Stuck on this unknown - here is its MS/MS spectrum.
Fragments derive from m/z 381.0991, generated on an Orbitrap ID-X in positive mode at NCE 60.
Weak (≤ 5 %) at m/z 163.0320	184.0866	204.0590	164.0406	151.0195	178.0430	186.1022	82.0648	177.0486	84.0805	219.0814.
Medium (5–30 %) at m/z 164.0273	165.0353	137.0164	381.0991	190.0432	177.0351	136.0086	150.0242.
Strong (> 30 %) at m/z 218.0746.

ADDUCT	[M+H]+
FORMULA	C17H15F3N4OS
RDBE	11
SMILES	FC(F)(F)c1cccc(OCC2CCN(c3nc4cnccc4s3)C2)n1
